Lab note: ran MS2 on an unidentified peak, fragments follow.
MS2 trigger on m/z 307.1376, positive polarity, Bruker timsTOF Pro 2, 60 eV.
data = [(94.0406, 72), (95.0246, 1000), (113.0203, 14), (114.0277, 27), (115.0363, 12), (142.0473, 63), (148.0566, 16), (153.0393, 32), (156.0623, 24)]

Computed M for [M+H]+: 307.1376 - 1.0073 = 306.1303
33 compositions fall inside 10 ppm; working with C15H16F2N4O (+3.6 ppm; RDBE 9).
Observed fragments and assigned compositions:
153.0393 C8H5F2N+, loss of C7H12N3O
142.0473 C7H6F2N+, loss of C8H11N3O
95.0246 C4H3N2O+, loss of C11H14F2N2
Structural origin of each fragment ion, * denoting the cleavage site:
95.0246 *C(=O)c1cc[nH]n1
Record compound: 1-(3,4-difluorophenyl)-4-(1H-pyrazole-3-carbonyl)-1,4-diazepane [C15H16F2N4O] O=C(c1cc[nH]n1)N1CCCN(c2ccc(F)c(F)c2)CC1
Isomers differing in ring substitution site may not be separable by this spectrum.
